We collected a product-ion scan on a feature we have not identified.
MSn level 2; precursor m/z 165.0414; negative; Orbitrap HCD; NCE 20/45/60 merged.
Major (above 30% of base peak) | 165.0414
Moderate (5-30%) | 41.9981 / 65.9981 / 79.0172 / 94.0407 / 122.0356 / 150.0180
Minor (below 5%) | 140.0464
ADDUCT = [M-H]-
NEUTRAL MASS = 166.0491
PRECURSOR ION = C6H5N4O2-
FRAGMENTS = 150.0180 C5H2N4O2-; 41.9981 CNO-
FORMULA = C6H6N4O2
CLASS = Imidazopyrimidines / Purines and purine derivatives
GROUPS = imidazole, pyrimidine
NAME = 3-Methylxanthine
SMILES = Cn1c(=O)[nH]c(=O)c2[nH]cnc21
